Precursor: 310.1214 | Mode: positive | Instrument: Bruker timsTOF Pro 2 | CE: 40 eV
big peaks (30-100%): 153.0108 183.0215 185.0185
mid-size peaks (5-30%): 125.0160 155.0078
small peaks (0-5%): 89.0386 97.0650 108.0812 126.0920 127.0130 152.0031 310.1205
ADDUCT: [M+H]+
FORMULA: C16H20ClNO3
GROUPS: ester, methoxy, tertiary amine, benzene ring, pyrrolidine, aryl chloride
NAME: methyl 4-chloro-3-({2-oxa-7-azaspiro[4.4]nonan-7-yl}methyl)benzoate
SMILES: COC(=O)c1ccc(Cl)c(CN2CCC3(CCOC3)C2)c1
